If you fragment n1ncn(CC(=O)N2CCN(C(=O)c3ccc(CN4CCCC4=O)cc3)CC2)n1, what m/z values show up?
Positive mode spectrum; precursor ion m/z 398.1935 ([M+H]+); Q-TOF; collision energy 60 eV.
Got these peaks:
# m/z	I(rel)
77.039	8
89.039	100
91.055	61
98.060	27
105.034	32
106.065	10
118.041	15
118.066	13
129.070	8
131.074	8
132.081	15
134.060	10
146.061	9
146.097	10
174.092	87
202.087	97
